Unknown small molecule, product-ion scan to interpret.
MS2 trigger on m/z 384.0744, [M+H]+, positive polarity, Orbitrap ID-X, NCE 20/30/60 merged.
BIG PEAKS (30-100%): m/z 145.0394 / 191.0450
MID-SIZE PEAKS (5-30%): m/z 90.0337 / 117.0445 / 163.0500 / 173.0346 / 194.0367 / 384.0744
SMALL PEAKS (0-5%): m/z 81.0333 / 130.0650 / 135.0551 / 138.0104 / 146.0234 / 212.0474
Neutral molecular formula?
C19H14ClN3O4
What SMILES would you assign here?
O=C(OC1CCN(c2ccccc2Cl)C1=O)c1n[nH]c(=O)c2ccccc12
